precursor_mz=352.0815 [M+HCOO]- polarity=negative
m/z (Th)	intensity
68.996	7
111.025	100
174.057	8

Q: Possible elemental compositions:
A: C13H13F4NO3 (+0.5 ppm), C19H14FNS (+0.6 ppm), C10H18Cl2F3N3 (+1.0 ppm), C11H18NO7P (+3.9 ppm); 53 CHNOPSFCl formulas within 10 ppm
Q: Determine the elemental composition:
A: C13H13F4NO3
Q: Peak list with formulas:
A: 174.057 C7H9FNO3-; 111.025 C6H4FO-; 68.996 CF3-
Q: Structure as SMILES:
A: O=C(COc1ccccc1F)N1CCC(O)(C(F)(F)F)C1
Q: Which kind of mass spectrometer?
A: Bruker timsTOF Pro 2
Q: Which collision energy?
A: 40 eV
Q: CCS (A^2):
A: 169.0
